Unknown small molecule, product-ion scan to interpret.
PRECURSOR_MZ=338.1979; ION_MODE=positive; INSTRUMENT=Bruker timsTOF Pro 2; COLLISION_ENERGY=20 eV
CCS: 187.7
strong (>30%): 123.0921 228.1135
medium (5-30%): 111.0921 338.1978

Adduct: [M+H]+
Formula: C19H23N5O
Smiles: CCNC(=O)c1cc(NCc2cn(C)nc2CC)nc2ccccc12
